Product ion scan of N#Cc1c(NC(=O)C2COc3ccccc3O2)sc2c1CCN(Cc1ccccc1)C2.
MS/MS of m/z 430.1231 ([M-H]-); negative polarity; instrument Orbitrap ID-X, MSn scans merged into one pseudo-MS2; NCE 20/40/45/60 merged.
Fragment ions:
#ProductMz,Rel. Int.,annotation
41.0031,7,C2HO-
65.0396,15,C5H5-
93.0345,100,C6H5O-
108.0217,5,C6H4O2-
109.0292,2,C6H5O2-
121.0293,52,C7H5O2-
149.0218,17,
161.0176,4,C8H5N2S-
311.0493,13,C16H11N2O3S-
430.1231,35,C24H20N3O3S-
